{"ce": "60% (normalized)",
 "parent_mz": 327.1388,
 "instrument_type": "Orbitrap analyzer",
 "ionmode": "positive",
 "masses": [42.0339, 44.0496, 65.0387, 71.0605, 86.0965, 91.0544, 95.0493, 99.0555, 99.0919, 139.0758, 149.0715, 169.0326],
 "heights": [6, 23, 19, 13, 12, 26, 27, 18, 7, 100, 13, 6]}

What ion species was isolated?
[M+H]+
What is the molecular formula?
C15H22N2O4S
Please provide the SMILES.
CCOc1cccc(S(=O)(=O)N2CCN(C(C)C)C(=O)C2)c1
